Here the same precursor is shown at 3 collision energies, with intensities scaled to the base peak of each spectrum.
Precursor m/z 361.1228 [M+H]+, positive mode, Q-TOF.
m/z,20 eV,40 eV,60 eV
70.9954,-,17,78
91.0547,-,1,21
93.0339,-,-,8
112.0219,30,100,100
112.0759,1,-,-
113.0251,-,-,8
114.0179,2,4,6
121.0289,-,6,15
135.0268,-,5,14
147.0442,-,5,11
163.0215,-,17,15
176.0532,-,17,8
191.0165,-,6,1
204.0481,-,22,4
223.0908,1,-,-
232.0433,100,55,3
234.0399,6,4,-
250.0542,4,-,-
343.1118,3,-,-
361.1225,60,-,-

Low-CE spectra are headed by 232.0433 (C12H10NO2S+); high-CE spectra are headed by 112.0219 (C5H6NS+).
FRAGMENTS: 232.0433 C12H10NO2S+; 204.0481 C11H10NOS+; 176.0532 C10H10NS+; 147.0442 C9H7O2+; 121.0289 C7H5O2+; 112.0219 C5H6NS+; 91.0547 C7H7+
FORMULA: C18H20N2O4S
SMILES: Cc1nc(COc2cccc(C(=O)N3CCCC(C(=O)O)C3)c2)cs1
